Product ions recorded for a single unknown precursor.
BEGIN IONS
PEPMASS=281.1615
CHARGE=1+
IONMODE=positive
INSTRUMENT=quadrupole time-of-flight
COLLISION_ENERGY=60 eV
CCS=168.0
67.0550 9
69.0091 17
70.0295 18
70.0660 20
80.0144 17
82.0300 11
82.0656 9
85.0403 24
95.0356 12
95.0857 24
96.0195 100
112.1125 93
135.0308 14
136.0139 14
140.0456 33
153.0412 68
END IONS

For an [M+H]+ ion, the uncharged species has mass 281.1615 - 1.0073 = 280.1542 Da.
12 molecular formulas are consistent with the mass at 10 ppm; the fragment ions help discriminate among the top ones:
C13H20N4O3 +2.4 ppm, 96%
C11H25N2O4P -3.5 ppm, 61%
C8H21ClN8O +5.5 ppm, 68%
The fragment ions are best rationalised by C13H20N4O3 (delta +2.4 ppm, RDBE 6).
Proposed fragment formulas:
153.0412 C5H5N4O2+, loss of C8H16O
140.0456 C5H6N3O2+, loss of C8H15NO
112.1125 C7H14N+, loss of C6H7N3O3
96.0195 C3H2N3O+, loss of C10H19NO2
95.0857 C7H11+, loss of C6H10N4O3
70.0660 C4H8N+, loss of C9H13N3O3
70.0295 C3H4NO+, loss of C10H17N3O2
Final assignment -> methyl 1-[2-(2,6-dimethylpiperidin-1-yl)-2-oxoethyl]-1H-1,2,3-triazole-4-carboxylate, C13H20N4O3, C1CCC(C)N(C(=O)Cn2cc(C(=O)OC)nn2)C1C
